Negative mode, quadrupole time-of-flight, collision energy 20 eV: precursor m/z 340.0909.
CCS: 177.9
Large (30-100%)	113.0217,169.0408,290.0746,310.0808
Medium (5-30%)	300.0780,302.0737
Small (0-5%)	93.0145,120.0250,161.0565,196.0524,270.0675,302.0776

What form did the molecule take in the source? [M-H]-
Formula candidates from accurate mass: C18H13F2N3O2 (+1.7 ppm), C14H20N3O3PS (+5.5 ppm), C14H22Cl2FNO3 (+6.2 ppm); 79 CHNOPSFCl formulas within 10 ppm
Molecular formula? C18H13F2N3O2
Fragment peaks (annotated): 310.0808 C17H10F2N3O-; 302.0737 C18H9FN3O-; 300.0780 C18H10N3O2-; 169.0408 C10H5N2O-; 120.0250 C7H3FN-; 113.0217 C6H3F2-
Neutral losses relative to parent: CH2O (formaldehyde) to 310.0808
Number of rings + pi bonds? 13
Suggested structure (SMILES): c1cc(F)c(C(CO)Nc2ncnc3c2oc2ccccc23)c(F)c1
